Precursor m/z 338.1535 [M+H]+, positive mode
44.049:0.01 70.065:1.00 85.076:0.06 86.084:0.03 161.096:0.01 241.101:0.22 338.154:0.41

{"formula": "C16H23N3O3S", "fragments": "241.101 C11H17N2O2S+, 85.076 C4H9N2+, 70.065 C4H8N+", "smiles": "Cc1ccc(S(=O)(=O)N2CCN(C(=O)C3CCCN3)CC2)cc1", "instrument": "Orbitrap ID-X", "collision_energy": "NCE 20/30/60 merged"}
